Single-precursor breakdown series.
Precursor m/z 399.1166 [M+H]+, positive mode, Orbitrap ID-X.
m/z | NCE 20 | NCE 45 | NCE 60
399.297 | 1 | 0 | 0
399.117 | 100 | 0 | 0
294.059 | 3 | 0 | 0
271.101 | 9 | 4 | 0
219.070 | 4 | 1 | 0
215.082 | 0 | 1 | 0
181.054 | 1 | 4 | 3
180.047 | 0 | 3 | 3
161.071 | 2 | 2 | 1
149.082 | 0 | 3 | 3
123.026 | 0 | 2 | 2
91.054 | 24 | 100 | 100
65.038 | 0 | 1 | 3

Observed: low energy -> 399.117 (C17H19N8S2+) base peak; high energy -> 91.054 (C7H7+) base peak.
Which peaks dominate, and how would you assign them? 91.054 C7H7+. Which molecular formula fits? C17H18N8S2. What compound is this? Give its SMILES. Cc1cc(C)n2nc(SCc3nnc(SCc4ccccc4)n3N)nc2n1.
